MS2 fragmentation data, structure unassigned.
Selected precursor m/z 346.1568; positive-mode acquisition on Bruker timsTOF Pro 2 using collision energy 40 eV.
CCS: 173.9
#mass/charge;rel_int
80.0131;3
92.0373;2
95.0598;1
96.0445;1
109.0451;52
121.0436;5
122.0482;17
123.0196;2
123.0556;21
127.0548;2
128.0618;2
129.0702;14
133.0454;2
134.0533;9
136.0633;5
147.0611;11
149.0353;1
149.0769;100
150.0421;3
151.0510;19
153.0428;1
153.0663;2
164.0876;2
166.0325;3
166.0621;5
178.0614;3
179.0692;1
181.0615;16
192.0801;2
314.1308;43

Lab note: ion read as [M+H]+, so M = 346.1568 - 1.0073 = 345.1495 Da.
59 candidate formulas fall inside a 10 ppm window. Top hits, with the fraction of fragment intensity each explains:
C11H20FN9OS -0.1 ppm, 99%
C15H21F2N3O4 -1.4 ppm, 98%
C18H20FN3O3 +1.9 ppm, 97%
C13H21ClFN7O +4.4 ppm, 97%
C12H21FN7O2P +4.9 ppm, 97%
Both C18H20FN3O3 and C11H20FN9OS annotate the same product ions, yet the formula is C18H20FN3O3 (+1.9 ppm, RDBE 10).
Taking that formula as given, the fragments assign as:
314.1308 C17H17FN3O2+, loss of methanol (CH4O)
181.0615 C8H9N2O3+, loss of C10H12FN
149.0769 C10H10F+, loss of C8H11N3O3
147.0611 C10H8F+, loss of C8H13N3O3
134.0533 C9H7F+, loss of C9H14N3O3
129.0702 C10H9+, loss of C8H12FN3O3
123.0556 C6H7N2O+, loss of C12H14FNO2
121.0436 C8H6F+, loss of C10H15N3O3
109.0451 C7H6F+, loss of C11H15N3O3; fluorobenzyl
Each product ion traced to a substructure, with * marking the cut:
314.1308 *CCn1nc(C(=O)N2CCCC2c2cccc(F)c2)ccc1=O
181.0615 *C(=O)c1ccc(=O)n(CCOC)n1
149.0769 *CCCC(*)c1cccc(F)c1
147.0611 *CCCC(*)c1cccc(F)c1
The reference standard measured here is 6-[2-(3-fluorophenyl)pyrrolidine-1-carbonyl]-2-(2-methoxyethyl)-2,3-dihydropyridazin-3-one, C18H20FN3O3, c1cc(F)cc(C2CCCN2C(=O)c2ccc(=O)n(CCOC)n2)c1.
Stereochemistry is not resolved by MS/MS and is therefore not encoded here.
